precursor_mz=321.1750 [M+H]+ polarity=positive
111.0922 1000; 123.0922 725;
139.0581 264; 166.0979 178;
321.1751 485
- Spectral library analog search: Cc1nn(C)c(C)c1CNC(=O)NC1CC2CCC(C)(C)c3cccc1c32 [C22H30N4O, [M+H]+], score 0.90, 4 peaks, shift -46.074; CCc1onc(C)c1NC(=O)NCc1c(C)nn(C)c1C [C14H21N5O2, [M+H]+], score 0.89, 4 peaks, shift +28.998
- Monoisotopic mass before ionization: 320.1671
- Formulas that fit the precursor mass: C17H30Cl2O (+1.1 ppm), C16H24N4OS (+2.0 ppm), C13H22F2N4O3 (+5.4 ppm), C11H24F4N4S (+6.1 ppm), C13H20N8O2 (-10.0 ppm); 27 CHNOPSFCl formulas within 10 ppm
- Candidate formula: C16H24N4OS
- Report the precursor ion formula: C16H25N4OS+
- Top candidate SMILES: Cc1cc(C(C)NC(=O)NCc2c(C)nn(C)c2C)c(C)s1
- Which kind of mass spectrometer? Bruker timsTOF Pro 2
- Collision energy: 20 eV
- CCS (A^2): 177.6
